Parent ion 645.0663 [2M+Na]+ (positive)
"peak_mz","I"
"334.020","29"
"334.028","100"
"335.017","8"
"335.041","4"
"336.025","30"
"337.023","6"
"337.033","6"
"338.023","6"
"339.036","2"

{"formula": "C14H14ClNO3S", "instrument": "Bruker timsTOF Pro 2", "collision_energy": "40 eV", "ccs": "240.8"}
